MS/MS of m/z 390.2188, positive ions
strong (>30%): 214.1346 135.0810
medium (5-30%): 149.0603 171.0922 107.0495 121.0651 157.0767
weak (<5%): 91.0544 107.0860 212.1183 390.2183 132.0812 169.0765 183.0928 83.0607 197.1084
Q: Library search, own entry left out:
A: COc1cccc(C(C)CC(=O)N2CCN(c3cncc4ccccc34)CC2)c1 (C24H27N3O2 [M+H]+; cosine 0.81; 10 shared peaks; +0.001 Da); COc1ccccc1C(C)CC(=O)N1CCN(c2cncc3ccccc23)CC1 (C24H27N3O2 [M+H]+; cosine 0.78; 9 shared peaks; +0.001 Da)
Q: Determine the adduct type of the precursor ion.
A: [M+H]+
Q: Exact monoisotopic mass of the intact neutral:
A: 389.2103
Q: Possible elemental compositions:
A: C14H28FN9OS (-1.6 ppm), C23H32ClNO2 (-1.6 ppm), C24H27N3O2 (+3.1 ppm), C14H25F2N9O2 (+4.1 ppm), C18H32ClN3O4 (+8.7 ppm); 64 CHNOPSFCl formulas within 10 ppm
Q: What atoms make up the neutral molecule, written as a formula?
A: C24H27N3O2
Q: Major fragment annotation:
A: 214.1346 C13H16N3+; 171.0922 C11H11N2+; 149.0603 C9H9O2+; 135.0810 C9H11O+; 107.0495 C7H7O+
Q: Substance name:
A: 3-(2-ethoxyphenyl)-1-[4-(isoquinolin-4-yl)piperazin-1-yl]propan-1-one
Q: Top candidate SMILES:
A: CCOc1ccccc1CCC(=O)N1CCN(c2cncc3ccccc23)CC1
Q: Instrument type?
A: Bruker timsTOF Pro 2
Q: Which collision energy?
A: 40 eV
Q: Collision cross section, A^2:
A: 186.6
